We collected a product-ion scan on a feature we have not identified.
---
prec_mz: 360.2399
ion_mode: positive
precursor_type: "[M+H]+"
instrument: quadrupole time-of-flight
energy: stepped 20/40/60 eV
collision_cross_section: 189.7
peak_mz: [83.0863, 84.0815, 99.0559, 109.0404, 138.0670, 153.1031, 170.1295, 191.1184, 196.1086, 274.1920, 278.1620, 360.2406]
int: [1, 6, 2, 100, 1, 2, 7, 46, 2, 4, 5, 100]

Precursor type [M+H]+; M(neutral) = 360.2399 - 1.0073 = 359.2326 Da.
Candidates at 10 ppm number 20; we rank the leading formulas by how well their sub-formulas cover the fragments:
C19H29N5O2 +1.4 ppm, 100%
C10H31FN9O2P +1.1 ppm, 94%
C14H30ClN9 +3.8 ppm, 94%
C14H32F3N5S -1.2 ppm, 93%
Annotation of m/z 170.1295 as C8H16N3O+ requires C19H29N5O2; C14H30ClN9 cannot supply it.
C19H29N5O2 is favoured by the fragmentation data (+1.4 ppm; RDBE 8).
Observed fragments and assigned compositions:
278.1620 C13H20N5O2+, loss of C6H10
191.1184 C11H15N2O+, loss of C8H15N3O
170.1295 C8H16N3O+, loss of C11H14N2O
109.0404 C5H5N2O+, loss of C14H25N3O
84.0815 C5H10N+, loss of C14H20N4O2; tetrahydropyridinium (piperidine type)
Candidate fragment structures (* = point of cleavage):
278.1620 *n1nc(C(=O)N2CCCC(N3CCNC3=O)C2)cc1C
191.1184 *C(=O)c1cc(C)n(C2CCCCC2)n1
170.1295 *N1CCCC(N2CCNC2=O)C1
109.0404 *C(=O)c1cc(C)n(*)n1
This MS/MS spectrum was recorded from C1CNC(=O)N1C1CCCN(C(=O)c2cc(C)n(C3CCCCC3)n2)C1, which has the formula C19H29N5O2.
